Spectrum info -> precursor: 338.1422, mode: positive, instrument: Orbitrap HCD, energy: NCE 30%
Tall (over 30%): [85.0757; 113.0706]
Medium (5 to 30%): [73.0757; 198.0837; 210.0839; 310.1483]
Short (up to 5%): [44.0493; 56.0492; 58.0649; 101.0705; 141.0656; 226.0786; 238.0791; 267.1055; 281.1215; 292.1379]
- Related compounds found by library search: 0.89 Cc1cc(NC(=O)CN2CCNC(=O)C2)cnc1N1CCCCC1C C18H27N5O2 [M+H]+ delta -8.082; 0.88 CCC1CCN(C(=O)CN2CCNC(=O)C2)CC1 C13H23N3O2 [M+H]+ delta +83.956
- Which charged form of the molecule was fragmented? [M+H]+
- Calculate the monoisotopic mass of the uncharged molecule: 337.1350
- Which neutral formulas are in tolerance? C15H17F2N5O2 (-0.3 ppm), C7H19ClF3N9O (-1.2 ppm), C18H19N5S (-3.5 ppm), C10H17F6N5O (+3.5 ppm), C18H24FNS2 (+4.5 ppm); 24 CHNOPSFCl formulas within 5 ppm
- Give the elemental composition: C15H17F2N5O2
- Which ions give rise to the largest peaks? 210.0839 C10H10F2N3+, 113.0706 C5H9N2O+, 85.0757 C4H9N2+
- Any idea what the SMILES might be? C(=O)(CN1CCNC(=O)C1)Nc1nn(CC(F)F)c2ccccc12
